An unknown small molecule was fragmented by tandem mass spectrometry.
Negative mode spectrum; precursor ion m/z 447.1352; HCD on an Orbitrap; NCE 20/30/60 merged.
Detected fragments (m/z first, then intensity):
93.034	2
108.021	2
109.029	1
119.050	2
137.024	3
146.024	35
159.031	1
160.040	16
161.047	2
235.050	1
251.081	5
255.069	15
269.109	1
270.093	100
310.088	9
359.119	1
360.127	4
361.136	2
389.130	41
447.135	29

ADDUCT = [M-H]-
PRECURSOR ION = C25H20FN2O5-
FRAGMENTS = 389.130 C23H18FN2O3-, 160.040 C9H6NO2-, 146.024 C8H4NO2-
FORMULA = C25H21FN2O5
GROUPS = amide, lactam, benzene ring, aryl fluoride
SMILES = O=C(COc1cccc2c1CCN(Cc1ccc(F)cc1)C2=O)Nc1ccc2c(c1)OCO2
